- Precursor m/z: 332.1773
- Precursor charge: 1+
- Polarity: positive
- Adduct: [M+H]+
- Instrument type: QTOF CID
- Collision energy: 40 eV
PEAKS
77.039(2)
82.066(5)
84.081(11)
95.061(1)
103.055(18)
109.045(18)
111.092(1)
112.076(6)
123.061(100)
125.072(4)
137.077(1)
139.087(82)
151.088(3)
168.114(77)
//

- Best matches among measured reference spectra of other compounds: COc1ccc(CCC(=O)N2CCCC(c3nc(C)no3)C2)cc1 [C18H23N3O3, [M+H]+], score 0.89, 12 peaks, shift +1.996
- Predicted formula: C18H22FN3O2
- Formula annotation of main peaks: 123.061 C8H8F+, 112.076 C6H10NO+, 109.045 C7H6F+, 84.081 C5H10N+, 82.066 C5H8N+
- Diagnostic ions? 109.045 = fluorobenzyl, 84.081 = tetrahydropyridinium (piperidine type), 77.039 = phenyl
- In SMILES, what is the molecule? Cc1noc(C2CCCN(C(=O)CC(C)c3cccc(F)c3)C2)n1
